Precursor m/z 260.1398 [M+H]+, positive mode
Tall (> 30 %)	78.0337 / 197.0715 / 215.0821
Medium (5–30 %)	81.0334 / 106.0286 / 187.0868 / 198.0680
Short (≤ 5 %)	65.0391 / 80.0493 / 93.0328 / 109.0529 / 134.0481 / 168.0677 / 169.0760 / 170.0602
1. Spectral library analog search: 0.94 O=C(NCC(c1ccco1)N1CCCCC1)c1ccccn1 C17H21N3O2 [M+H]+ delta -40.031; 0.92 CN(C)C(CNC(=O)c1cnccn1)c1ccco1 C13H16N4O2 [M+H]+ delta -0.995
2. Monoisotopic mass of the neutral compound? 259.1321
3. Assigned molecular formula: C14H17N3O2
4. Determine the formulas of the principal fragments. 215.0821 C12H11N2O2+, 198.0680 C11H8N3O+, 197.0715 C12H9N2O+, 106.0286 C6H4NO+, 78.0337 C5H4N+
5. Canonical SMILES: CN(C)C(CNC(=O)c1ccccn1)c1ccco1
6. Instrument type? Bruker timsTOF Pro 2
7. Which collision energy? 20/40/60 eV combined
8. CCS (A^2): 156.3
